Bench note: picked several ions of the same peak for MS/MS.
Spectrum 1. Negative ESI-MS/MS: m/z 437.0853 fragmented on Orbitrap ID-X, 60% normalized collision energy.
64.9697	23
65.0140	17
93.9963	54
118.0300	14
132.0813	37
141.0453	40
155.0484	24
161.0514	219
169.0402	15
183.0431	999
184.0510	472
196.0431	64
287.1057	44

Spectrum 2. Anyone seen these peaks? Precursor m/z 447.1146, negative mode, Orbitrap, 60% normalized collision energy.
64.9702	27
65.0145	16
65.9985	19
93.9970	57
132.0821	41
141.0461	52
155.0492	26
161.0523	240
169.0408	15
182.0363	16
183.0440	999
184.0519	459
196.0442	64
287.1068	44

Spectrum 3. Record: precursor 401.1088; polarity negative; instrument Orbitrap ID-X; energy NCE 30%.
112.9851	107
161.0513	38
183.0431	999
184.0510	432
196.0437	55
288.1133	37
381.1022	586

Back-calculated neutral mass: 402.1159 from 437.0853 as [M+Cl]-, 402.1164 from 447.1146 as [M+HCOO]-, 402.1161 from 401.1088 as [M-H]-.
formula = C19H19FN4O3S
fragments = from the [M-H]- precursor, 381.1022 C19H17N4O3S-; 288.1133 C18H14N3O-; 196.0437 C9H10NO2S-; 184.0510 C10H6N3O-; 183.0431 C10H5N3O-
smiles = CNS(=O)(=O)c1cccc(C(C)NC(=O)c2cn[nH]c2-c2ccccc2F)c1
